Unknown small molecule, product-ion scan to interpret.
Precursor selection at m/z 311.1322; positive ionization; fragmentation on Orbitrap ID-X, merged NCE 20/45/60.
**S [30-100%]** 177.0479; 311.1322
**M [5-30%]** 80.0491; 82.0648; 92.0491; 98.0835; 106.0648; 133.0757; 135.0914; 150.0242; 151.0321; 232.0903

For [M+H]+ the neutral molecule weighs 311.1322 - 1.0073 = 310.1249.
Candidates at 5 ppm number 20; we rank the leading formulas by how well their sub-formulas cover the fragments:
C16H20ClFN2O +0.3 ppm, 100%
C15H20FN2O2P +0.9 ppm, 100%
C17H18N4S -0.9 ppm, 100%
Coverage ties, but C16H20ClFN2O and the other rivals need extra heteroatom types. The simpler C17H18N4S is right (-0.9 ppm; RDBE 11).
Interpreting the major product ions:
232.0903 C12H14N3S+, loss of C5H5N
177.0479 C9H9N2S+, loss of C8H10N2
151.0321 C7H7N2S+, loss of C10H12N2
150.0242 C7H6N2S+, loss of C10H13N2
133.0757 C8H9N2+, loss of C9H10N2S
106.0648 C7H8N+, loss of C10H11N3S
92.0491 C6H6N+, loss of C11H13N3S
82.0648 C5H8N+, loss of C12H11N3S
80.0491 C5H6N+, loss of C12H13N3S
Match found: C17H18N4S / c1ccc2c(N3CCN(Cc4ccncc4)CC3)nsc2c1
